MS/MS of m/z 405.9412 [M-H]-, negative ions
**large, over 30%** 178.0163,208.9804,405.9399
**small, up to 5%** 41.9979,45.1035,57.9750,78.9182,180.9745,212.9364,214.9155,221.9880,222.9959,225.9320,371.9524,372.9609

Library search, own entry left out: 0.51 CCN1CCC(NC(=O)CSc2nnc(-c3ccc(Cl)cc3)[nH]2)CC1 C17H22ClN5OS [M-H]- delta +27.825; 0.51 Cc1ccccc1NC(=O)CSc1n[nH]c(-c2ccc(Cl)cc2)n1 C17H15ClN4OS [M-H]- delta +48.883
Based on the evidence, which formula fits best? C16H11BrClN3OS
Identify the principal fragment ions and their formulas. 178.0163 C8H5ClN3-
Identify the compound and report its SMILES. O=C(CSc1n[nH]c(-c2ccccc2Cl)n1)c1ccc(Br)cc1
State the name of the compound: 1-(4-bromophenyl)-2-{[3-(2-chlorophenyl)-1H-1,2,4-triazol-5-yl]sulfanyl}ethanone
Which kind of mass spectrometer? Orbitrap ID-X
CE: 20% (normalized)
